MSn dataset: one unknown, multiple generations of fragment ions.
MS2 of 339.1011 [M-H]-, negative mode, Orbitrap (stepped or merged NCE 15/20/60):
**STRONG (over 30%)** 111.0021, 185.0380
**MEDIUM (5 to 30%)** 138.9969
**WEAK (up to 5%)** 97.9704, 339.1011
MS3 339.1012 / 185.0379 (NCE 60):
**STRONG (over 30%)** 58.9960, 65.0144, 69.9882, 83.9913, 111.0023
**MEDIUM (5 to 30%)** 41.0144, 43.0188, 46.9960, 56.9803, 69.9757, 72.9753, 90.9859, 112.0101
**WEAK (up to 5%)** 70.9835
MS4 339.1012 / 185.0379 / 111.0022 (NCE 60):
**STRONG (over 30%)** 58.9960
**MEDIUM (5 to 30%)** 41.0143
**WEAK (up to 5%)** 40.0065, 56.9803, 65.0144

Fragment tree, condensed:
C15H19N2O5S-, minus C8H10O3 gives C7H9N2O2S-, minus C3H6O2 gives C4H3N2S-
- Give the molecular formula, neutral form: C15H20N2O5S
- 2D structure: CCOC(=O)c1sc(NC(=O)C2CCCCC2C(=O)O)nc1C
